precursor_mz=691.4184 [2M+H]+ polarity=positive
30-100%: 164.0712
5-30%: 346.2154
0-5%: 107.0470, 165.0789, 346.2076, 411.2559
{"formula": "C19H27N3O3", "smiles": "CC1CN(C(=O)C2CC2)CCC1NCc1ccc(OCC(N)=O)cc1", "name": "2-(4-{[(1-cyclopropanecarbonyl-3-methylpiperidin-4-yl)amino]methyl}phenoxy)acetamide", "instrument": "Bruker timsTOF Pro 2", "collision_energy": "40 eV", "ccs": "254.7"}
